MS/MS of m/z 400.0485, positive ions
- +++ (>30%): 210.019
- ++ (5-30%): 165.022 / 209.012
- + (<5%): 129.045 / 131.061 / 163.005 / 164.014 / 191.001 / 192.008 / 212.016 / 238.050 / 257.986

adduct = [M+H]+
formula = C14H14ClN5O5S
precursor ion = C14H15ClN5O5S+
name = ethyl 3-chloro-1-methyl-6-[(5-methyl-1,2,4-oxadiazol-3-yl)sulfamoyl]-1H-pyrrolo[3,2-b]pyridine-2-carboxylate
smiles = Clc1c(C(=O)OCC)n(C)c2cc(S(=O)(=O)Nc3noc(C)n3)cnc12
instrument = Bruker timsTOF Pro 2
collision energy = 60 eV
ccs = 190.0
